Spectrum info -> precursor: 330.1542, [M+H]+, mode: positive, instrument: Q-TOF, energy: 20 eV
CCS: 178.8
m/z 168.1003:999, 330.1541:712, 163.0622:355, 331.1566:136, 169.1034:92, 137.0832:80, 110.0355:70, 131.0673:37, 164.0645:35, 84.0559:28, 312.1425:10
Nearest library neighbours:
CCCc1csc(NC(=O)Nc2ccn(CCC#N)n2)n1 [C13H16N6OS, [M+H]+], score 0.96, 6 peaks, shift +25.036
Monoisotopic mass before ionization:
329.1463
What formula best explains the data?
C14H18F3N5O
Give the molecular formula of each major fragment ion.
168.1003 C7H13F3N+; 163.0622 C7H7N4O+; 110.0355 C4H4N3O+
Loss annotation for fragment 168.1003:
C7H6N4O
Identify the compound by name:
3-[1-(2-cyanoethyl)-1H-pyrazol-3-yl]-1-(1-cyclopentyl-2,2,2-trifluoroethyl)urea
Resolved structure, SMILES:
N#CCCn1ccc(NC(=O)NC(C2CCCC2)C(F)(F)F)n1
